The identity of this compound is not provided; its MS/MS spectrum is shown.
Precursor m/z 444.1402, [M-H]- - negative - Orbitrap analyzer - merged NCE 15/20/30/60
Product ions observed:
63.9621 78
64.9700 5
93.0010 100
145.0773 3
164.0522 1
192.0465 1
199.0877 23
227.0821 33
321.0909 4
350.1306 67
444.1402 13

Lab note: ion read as [M-H]-, so M = 444.1402 + 1.0073 = 445.1475 Da.
Of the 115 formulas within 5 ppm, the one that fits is C22H24FN3O4S (+0.7 ppm, RDBE 12).
Diagnostic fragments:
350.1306 C20H17FN3O2-, loss of C2H6O2S
321.0909 C15H17N2O4S-, loss of C7H6FN
227.0821 C13H11N2O2-, loss of C9H12FNO2S
199.0877 C12H11N2O-, loss of C10H12FNO3S
93.0010 C2H5O2S-, loss of C20H18FN3O2
64.9700 HO2S-, loss of C22H22FN3O2
63.9621 O2S-, loss of C22H23FN3O2
Fragmentation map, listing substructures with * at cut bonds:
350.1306 *N1CCCc2cc(NC(=O)C3CC(=O)N(c4ccc(F)cc4)C3)ccc21
321.0909 *C(=O)CC(*)C(=O)Nc1ccc2c(c1)CCCN2S(=O)(=O)CC
93.0010 *S(=O)(=O)CC
Record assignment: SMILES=CCS(=O)(=O)N1CCCc2cc(NC(=O)C3CC(=O)N(c4ccc(F)cc4)C3)ccc21; formula=C22H24FN3O4S
